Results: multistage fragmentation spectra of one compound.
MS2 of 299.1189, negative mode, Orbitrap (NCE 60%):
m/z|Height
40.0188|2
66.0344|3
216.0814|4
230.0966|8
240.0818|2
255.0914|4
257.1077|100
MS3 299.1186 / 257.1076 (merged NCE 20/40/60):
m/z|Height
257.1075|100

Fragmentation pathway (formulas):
C20H15N2O-, minus C2H2O gives C18H13N2-
Which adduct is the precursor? [M-H]-
Molecular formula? C20H16N2O
What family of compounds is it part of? Organoheterocyclic compounds > Indoles and derivatives > Carbazoles
Compound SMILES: CC(=O)Nc1ccccc1-c1cccc2c1[nH]c1ccccc12
What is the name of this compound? GeA-69
